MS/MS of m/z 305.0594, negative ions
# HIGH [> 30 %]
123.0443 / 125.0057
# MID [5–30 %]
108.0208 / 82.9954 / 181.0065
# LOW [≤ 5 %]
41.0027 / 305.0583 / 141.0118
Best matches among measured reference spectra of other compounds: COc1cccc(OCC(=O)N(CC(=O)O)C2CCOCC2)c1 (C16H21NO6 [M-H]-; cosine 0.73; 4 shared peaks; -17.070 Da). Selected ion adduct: [M-H]-. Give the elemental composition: C14H14N2O4S. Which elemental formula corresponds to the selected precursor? C14H13N2O4S-. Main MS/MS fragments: 181.0065 C7H5N2O2S-; 123.0443 C7H7O2-; 108.0208 C6H4O2-; 82.9954 C4H3S-; 41.0027 C2HO-. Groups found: amide; methoxy; benzene ring; thiophene. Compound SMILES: COc1ccccc1OCC(=O)NNC(=O)c1cccs1. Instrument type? Orbitrap ID-X. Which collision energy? NCE 30.
